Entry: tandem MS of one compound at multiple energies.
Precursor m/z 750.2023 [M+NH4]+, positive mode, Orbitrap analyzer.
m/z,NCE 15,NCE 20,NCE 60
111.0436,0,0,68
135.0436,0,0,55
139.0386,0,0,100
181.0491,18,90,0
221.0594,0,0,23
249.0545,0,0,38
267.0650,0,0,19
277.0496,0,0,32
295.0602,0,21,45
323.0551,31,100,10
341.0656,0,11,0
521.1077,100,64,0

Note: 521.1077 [C27H21O11+] is the top peak at low CE, replaced by 139.0386 [C7H7O3+] once the energy is high.
FRAGMENTS	521.1077 C27H21O11+; 341.0656 C18H13O7+; 323.0551 C18H11O6+; 295.0602 C17H11O5+; 277.0496 C17H9O4+; 267.0650 C16H11O4+; 249.0545 C16H9O3+; 221.0594 C15H9O2+
FORMULA	C37H32O16
SMILES	COC(=O)C(Cc1ccc(O)c(O)c1)OC(=O)C1c2c(C=CC(=O)OC(Cc3ccc(O)c(O)c3)C(=O)O)ccc(O)c2OC1c1ccc(O)c(O)c1
NAME	9''-Methyl salvianolate B
